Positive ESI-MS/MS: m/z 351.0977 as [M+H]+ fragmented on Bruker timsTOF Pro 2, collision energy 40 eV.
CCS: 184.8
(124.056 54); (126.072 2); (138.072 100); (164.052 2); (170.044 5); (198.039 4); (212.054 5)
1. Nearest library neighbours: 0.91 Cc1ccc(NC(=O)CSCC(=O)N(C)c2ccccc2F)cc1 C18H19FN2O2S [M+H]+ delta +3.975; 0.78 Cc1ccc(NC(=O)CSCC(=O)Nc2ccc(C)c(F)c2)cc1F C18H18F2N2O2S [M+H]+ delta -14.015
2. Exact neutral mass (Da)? 350.0901
3. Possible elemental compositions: C11H16ClFN6O4 (-0.4 ppm), C17H16F2N2O2S (+1.1 ppm), C12H24Cl2O7 (+1.5 ppm), C22H13F3O (-4.1 ppm); 118 CHNOPSFCl formulas within 10 ppm
4. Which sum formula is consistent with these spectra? C17H16F2N2O2S
5. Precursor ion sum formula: C17H17F2N2O2S+
6. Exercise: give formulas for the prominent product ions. 212.054 C10H11FNOS+, 198.039 C9H9FNOS+, 138.072 C8H9FN+, 124.056 C7H7FN+
7. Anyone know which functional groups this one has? amide, thioether, benzene ring, aryl fluoride
8. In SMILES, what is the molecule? Cc1ccc(NC(=O)CSCC(=O)Nc2ccccc2F)cc1F
9. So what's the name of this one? N-(3-fluoro-4-methylphenyl)-2-({[(2-fluorophenyl)carbamoyl]methyl}sulfanyl)acetamide
